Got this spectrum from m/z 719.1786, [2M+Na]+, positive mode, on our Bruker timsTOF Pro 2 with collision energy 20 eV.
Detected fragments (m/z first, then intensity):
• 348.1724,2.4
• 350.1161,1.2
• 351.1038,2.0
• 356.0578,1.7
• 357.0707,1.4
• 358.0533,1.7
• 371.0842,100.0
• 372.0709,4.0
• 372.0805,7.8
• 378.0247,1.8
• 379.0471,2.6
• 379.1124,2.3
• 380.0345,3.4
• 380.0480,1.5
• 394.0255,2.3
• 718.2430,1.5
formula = C17H17FN2O3S
